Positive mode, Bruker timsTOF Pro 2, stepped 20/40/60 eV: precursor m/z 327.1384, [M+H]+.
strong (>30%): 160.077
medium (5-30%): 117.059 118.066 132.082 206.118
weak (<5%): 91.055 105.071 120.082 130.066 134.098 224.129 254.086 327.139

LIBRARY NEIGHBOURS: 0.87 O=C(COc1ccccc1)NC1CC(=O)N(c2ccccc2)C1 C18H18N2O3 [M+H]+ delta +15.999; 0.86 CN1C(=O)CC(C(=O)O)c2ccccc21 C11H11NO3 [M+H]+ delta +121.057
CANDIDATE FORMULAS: C15H22N2O4S (+3.4 ppm), C13H24FO6P (+5.1 ppm), C18H16F2N4 (-9.7 ppm); 54 CHNOPSFCl formulas within 10 ppm
FORMULA: C15H22N2O4S
FRAGMENTS: 206.118 C12H16NO2+; 160.077 C10H10NO+; 132.082 C9H10N+; 118.066 C8H8N+; 117.059 C8H7N+
SMILES: CCOCC(=O)Nc1ccc(C)c(S(=O)(=O)NC2CC2)c1C
NAME: N-[3-(cyclopropylsulfamoyl)-2,4-dimethylphenyl]-2-ethoxyacetamide
